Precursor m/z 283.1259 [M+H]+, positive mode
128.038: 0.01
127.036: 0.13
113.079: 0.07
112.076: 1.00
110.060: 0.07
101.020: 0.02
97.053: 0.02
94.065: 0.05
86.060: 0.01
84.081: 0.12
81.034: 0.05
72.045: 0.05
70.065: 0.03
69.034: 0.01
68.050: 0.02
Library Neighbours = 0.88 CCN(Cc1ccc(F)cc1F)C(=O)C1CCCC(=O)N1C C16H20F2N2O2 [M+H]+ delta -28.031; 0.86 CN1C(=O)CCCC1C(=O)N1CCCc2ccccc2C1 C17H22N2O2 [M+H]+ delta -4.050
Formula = C14H16F2N2O2
Diagnostic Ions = 84.081 = tetrahydropyridinium (piperidine type)
Smiles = CN1CCC(NC(=O)Cc2cccc(F)c2F)CC1=O
Instrument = Bruker timsTOF Pro 2
Collision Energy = 60 eV
Ccs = 161.0
